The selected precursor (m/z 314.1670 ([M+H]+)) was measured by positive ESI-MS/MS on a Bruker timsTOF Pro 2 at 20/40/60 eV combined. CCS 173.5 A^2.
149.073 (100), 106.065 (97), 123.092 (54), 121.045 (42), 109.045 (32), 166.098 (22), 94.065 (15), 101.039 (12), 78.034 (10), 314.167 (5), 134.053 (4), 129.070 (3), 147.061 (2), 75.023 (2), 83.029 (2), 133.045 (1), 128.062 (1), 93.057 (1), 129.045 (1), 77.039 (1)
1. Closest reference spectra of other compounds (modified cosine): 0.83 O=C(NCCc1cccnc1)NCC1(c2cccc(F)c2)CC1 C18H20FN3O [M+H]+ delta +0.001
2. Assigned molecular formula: C18H20FN3O
3. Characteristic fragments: 109.045 = fluorobenzyl
4. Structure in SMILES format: O=C(NCCc1ccccn1)NC1(c2ccc(F)cc2)CCC1
